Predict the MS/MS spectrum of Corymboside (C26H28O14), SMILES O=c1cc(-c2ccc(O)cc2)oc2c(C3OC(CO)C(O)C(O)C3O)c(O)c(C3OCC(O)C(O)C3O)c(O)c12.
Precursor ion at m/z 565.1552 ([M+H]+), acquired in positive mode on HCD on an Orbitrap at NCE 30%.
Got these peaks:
<peaks>
325.071		39 <C18H13O6+>
337.071		21 <C19H13O6+>
349.071		26 <C20H13O6+>
379.082		90 <C21H15O7+>
391.082		49 <C22H15O7+>
397.092		40 <C21H17O8+>
409.093		100 <C22H17O8+>
427.103		73 <C22H19O9+>
433.093		23
481.114		26 <C25H21O10+>
493.113		18 <C26H21O10+>
511.124		22 <C26H23O11+>
</peaks>
